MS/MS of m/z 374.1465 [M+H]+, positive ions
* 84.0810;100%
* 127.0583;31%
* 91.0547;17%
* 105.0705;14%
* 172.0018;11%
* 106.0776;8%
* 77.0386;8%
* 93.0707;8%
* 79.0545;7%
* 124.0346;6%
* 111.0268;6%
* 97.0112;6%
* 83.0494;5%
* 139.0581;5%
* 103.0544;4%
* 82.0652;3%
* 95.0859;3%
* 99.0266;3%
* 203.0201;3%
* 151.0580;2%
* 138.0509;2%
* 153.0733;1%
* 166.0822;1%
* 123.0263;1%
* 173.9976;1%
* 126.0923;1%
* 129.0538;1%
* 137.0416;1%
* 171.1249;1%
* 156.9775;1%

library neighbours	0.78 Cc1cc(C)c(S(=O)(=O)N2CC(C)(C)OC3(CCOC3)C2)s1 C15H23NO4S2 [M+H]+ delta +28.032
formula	C17H27NO4S2
fragments	127.0583 C7H11S+, 106.0776 C8H10+, 105.0705 C8H9+, 93.0707 C7H9+, 91.0547 C7H7+, 84.0810 C5H10N+, 79.0545 C6H7+, 77.0386 C6H5+
rdbe	5
smiles	CC1(C)CN(S(=O)(=O)c2ccc(C(C)(C)C)s2)CC2(CCOC2)O1
instrument	Bruker timsTOF Pro 2
collision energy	60 eV
ccs	184.7
